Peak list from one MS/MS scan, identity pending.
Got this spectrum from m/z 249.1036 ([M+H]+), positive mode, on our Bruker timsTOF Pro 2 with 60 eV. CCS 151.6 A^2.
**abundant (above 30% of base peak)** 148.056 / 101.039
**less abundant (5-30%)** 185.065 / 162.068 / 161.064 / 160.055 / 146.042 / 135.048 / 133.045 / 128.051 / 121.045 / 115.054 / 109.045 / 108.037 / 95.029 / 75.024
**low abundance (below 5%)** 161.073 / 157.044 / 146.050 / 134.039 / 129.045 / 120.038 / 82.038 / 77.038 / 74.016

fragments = 148.056 C9H7FN+; 146.042 C9H5FN+; 95.029 C6H4F+
diagnostic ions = 109.045 = fluorobenzyl, 77.038 = phenyl
formula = C13H13FN2O2
groups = amide; aniline nitrogen; benzene ring; furan; aryl fluoride
name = 2-[(3-fluorophenyl)[(furan-2-yl)methyl]amino]acetamide
smiles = NC(=O)CN(Cc1ccco1)c1cccc(F)c1
